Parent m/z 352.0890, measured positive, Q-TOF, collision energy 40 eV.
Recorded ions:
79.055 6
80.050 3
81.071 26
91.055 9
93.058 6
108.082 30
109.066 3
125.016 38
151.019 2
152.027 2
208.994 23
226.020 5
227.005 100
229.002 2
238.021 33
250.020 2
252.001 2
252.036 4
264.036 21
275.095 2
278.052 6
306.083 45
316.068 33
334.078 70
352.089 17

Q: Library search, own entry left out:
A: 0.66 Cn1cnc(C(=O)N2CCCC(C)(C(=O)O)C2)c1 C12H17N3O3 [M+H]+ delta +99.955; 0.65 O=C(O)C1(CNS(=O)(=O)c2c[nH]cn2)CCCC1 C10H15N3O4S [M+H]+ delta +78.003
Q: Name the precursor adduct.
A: [M+H]+
Q: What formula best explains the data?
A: C16H18ClN3O2S
Q: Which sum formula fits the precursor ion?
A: C16H19ClN3O2S+
Q: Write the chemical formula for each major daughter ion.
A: 334.078 C16H17ClN3OS+, 316.068 C16H15ClN3S+, 306.083 C15H17ClN3S+, 238.021 C10H9ClN3S+, 125.016 C5H5N2S+
Q: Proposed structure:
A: CC1CC(C(=O)O)CN(c2nnc(Cc3ccc(Cl)cc3)s2)C1
